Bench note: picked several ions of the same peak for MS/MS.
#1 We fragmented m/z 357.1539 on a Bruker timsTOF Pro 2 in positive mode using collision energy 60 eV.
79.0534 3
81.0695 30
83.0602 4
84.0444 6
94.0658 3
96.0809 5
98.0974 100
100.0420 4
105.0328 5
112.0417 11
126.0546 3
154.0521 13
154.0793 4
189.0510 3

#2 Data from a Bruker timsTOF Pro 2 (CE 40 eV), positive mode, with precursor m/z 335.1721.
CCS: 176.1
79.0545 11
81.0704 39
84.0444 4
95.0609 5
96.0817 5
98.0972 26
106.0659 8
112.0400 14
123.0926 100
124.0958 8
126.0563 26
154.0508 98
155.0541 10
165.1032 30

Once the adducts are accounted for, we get 334.1647 from 357.1539 as [M+Na]+; 334.1648 from 335.1721 as [M+H]+.
formula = C16H22N4O4
fragments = from the [M+Na]+ precursor, 105.0328 C7H5O+; 98.0974 C6H12N+; 96.0809 C6H10N+; 84.0444 C4H6NO+; 81.0695 C6H9+
smiles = C1CCCC(NC(=O)CCN2C(=O)CCC2=O)(c2noc(C)n2)C1
name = 3-(2,5-dioxopyrrolidin-1-yl)-N-[1-(5-methyl-1,2,4-oxadiazol-3-yl)cyclohexyl]propanamide
